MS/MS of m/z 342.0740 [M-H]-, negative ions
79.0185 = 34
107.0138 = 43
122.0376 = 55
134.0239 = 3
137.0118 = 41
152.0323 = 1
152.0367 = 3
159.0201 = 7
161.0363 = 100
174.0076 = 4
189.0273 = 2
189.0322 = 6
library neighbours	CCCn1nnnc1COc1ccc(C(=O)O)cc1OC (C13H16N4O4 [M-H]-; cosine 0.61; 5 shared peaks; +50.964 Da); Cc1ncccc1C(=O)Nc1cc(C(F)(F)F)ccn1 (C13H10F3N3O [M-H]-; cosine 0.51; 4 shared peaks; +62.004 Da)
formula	C16H13N3O6
precursor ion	C16H12N3O6-
fragments	161.0363 C8H5N2O2-; 137.0118 C6H3NO3-; 107.0138 C6H3O2-
smiles	c1cc(OC)cc(C(=O)Nc2ccc3c(c2)oc(=O)n3C)c1[N+](=O)[O-]
name	5-methoxy-N-(3-methyl-2-oxo-2,3-dihydro-1,3-benzoxazol-6-yl)-2-nitrobenzamide
instrument	Bruker timsTOF Pro 2
collision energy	40 eV
ccs	181.9
